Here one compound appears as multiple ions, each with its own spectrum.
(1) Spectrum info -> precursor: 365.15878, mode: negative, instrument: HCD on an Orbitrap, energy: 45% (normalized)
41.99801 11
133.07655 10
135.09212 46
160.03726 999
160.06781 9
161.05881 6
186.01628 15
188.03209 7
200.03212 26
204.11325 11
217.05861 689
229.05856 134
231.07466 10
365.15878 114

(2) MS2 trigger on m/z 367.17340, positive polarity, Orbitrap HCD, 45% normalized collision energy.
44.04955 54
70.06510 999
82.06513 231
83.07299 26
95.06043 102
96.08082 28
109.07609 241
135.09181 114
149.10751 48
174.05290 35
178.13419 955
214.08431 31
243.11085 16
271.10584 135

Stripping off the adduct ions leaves 366.1661 from 365.15878 as [M-H]-; 366.1661 from 367.17340 as [M+H]+.
Chemical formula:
C18H21F3N4O
Annotated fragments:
from the [M+H]+ precursor, 271.10584 C13H14F3N2O+; 178.13419 C10H16N3+; 109.07609 C6H9N2+; 82.06513 C5H8N+; 70.06510 C4H8N+
Structure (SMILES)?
c1cc(C2CCCN(CC(=O)Nc3cccc(C(F)(F)F)c3)C2)n(C)n1
